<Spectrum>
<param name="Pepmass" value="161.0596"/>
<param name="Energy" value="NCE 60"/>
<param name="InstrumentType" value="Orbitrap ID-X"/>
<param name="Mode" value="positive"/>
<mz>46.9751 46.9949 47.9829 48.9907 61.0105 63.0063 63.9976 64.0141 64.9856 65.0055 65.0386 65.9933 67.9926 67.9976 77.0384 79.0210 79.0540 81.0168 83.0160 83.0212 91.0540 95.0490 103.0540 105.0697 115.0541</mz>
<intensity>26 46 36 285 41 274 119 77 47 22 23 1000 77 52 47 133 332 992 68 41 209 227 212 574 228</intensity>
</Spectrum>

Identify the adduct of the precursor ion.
[M+H]+
What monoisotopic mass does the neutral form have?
160.0524
Precursor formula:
C10H9O2+
Which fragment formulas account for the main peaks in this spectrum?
115.0541 C9H7+; 103.0540 C8H7+; 77.0384 C6H5+
What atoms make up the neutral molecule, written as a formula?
C10H8O2
Inferred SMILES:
Cc1ccc2oc(=O)ccc2c1
What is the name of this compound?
6-Methylcoumarin
